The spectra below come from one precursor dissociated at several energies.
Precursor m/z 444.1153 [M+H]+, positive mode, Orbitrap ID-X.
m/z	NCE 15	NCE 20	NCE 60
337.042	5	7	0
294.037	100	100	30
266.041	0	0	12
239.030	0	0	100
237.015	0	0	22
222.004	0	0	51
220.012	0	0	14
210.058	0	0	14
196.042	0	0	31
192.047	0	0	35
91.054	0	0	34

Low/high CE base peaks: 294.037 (C12H12N3O2S2+) / 239.030 (C10H11N2OS2+).
Fragments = 294.037 C12H12N3O2S2+, 266.041 C11H12N3OS2+, 239.030 C10H11N2OS2+, 237.015 C10H9N2OS2+, 222.004 C10H8NOS2+, 220.012 C10H8N2S2+, 91.054 C7H7+
Formula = C20H21N5O3S2
Smiles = Nn1c(SCC(=O)NC(=O)NCc2ccccc2)nc2sc3c(c2c1=O)CCCC3
